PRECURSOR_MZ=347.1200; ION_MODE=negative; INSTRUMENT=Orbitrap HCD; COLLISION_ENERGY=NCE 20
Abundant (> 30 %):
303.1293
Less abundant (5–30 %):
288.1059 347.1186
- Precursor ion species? [M-H]-
- So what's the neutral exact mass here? 348.1274
- Which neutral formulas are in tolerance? C21H17FN2O2 (-0.4 ppm), C14H27Cl2FO4 (+0.7 ppm), C11H23F3N4OS2 (+2.1 ppm), C17H26Cl2O3 (+4.0 ppm), C14H14F2N8O (+4.1 ppm); 45 CHNOPSFCl formulas within 5 ppm
- What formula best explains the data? C21H17FN2O2
- Losses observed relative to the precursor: CO2 (carbon dioxide) to 303.1293
- State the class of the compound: Indolyl carboxylic acids and derivatives
- Which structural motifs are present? carboxylic acid, benzene ring, pyridine, indole, aryl fluoride
- 2D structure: Cc1c(Cc2ccc3ccccc3n2)c2cc(F)ccc2n1CC(=O)O
